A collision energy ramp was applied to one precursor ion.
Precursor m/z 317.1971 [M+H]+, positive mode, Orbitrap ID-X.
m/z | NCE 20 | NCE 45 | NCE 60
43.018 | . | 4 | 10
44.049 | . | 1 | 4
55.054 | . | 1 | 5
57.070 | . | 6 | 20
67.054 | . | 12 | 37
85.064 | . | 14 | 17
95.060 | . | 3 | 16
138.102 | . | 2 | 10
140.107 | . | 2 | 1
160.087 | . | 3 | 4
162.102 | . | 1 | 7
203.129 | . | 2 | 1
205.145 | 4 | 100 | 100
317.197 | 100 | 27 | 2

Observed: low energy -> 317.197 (C17H25N4O2+) base peak; high energy -> 205.145 (C11H17N4+) base peak.
formula: C17H24N4O2
smiles: C1COCCC1C(=O)N1CC2CN(c3ccc(C)nn3)CC2C1
